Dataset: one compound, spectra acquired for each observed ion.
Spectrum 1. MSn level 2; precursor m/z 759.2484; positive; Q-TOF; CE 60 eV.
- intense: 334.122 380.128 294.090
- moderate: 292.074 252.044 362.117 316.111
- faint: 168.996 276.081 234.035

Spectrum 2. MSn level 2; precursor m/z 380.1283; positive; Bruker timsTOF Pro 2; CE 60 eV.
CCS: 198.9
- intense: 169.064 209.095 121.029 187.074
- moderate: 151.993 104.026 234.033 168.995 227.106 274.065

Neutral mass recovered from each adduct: 379.1206 from 759.2484 as [2M+H]+; 379.1210 from 380.1283 as [M+H]+.
formula	C17H21N3O5S
fragments	from the [2M+H]+ precursor, 380.128 C17H22N3O5S+, 362.117 C17H20N3O4S+, 334.122 C16H20N3O3S+, 294.090 C13H16N3O3S+, 252.044 C10H10N3O3S+
smiles	CC(C)S(=O)(=O)c1ccc(C(=O)Nc2ccn(C(C)(C)C(=O)O)n2)cc1
